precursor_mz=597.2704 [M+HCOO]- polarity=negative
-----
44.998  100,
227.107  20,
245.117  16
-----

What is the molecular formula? C32H40O8. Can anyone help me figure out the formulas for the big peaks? 245.117 C15H17O3-, 44.998 CHO2-. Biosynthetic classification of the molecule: Terpenoids; Sesquiterpenoids. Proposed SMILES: C=C1C(=O)OC2C1CCC(C)(O)C13C=CC(C)(C21)C1(C3)C(=O)OC2C3C(C)=CCC3C(C)(O)CC(OC(C)=O)C21. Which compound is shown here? Handelin. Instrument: Orbitrap ID-X. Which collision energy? 30% (normalized).
